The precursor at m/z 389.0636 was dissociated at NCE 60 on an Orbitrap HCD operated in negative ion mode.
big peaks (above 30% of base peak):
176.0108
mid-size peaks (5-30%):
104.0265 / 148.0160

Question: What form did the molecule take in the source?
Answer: [M+Cl]-
Question: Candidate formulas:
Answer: C14H21Cl2F5 (+0.4 ppm), C11H12F2N10S (+1.9 ppm), C9H19Cl2F3N6O (-2.1 ppm), C19H16FN2O2P (+2.4 ppm), C16H18O9 (-2.5 ppm); 56 CHNOPSFCl formulas within 5 ppm
Question: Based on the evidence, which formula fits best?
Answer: C16H18O9
Question: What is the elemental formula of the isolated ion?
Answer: C16H18ClO9-
Question: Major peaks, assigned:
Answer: 176.0108 C9H4O4-; 148.0160 C8H4O3-
Question: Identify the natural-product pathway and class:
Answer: Shikimates and Phenylpropanoids / Coumarins
Question: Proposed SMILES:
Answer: c1c(OC)c(OC2OC(CO)C(O)C(O)C2O)cc2oc(=O)ccc12
Question: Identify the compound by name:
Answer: Scopolin
Question: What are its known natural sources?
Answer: Murraya paniculata, Artemisia iwayomogi, Artemisia gmelinii, Salsola laricifolia and 32 more
